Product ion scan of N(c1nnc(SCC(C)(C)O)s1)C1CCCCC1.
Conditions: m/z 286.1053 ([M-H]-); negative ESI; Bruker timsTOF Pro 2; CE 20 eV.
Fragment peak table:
above 30% of base peak: m/z 123.0933 / 213.0392 / 286.1053 [C12H20N3OS2-]
5-30%: m/z 105.0368 [C4H9OS-] / 145.0443
below 5%: m/z 214.0482 [C8H12N3S2-]
Collision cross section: 174.0
